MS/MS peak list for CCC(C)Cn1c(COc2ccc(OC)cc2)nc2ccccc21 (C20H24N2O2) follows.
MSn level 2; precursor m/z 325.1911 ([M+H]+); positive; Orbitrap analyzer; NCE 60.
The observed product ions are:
INTENSE (> 30 %): 132.068 [C8H8N2+]. MODERATE (5–30 %): 131.060 [C8H7N2+] 145.076 [C9H9N2+] 146.084 [C9H10N2+] 187.123 [C12H15N2+].
